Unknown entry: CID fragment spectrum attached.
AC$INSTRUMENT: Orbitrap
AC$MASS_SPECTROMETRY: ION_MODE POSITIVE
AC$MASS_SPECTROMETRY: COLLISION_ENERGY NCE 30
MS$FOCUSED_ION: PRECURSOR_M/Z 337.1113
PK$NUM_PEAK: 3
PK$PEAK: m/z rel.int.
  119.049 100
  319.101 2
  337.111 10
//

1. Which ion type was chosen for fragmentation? [M+H]+
2. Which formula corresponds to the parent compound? C18H16N4OS
3. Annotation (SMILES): c1ccncc1CSc1ccc(NC(=O)c2ccc(C)cc2)nn1
